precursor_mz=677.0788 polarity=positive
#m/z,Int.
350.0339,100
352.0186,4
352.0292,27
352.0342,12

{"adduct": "[2M+Na]+", "neutral_mass": "327.0444", "formula": "C13H14ClN3O3S", "instrument": "Bruker timsTOF Pro 2", "collision_energy": "20 eV", "ccs": "243.4"}
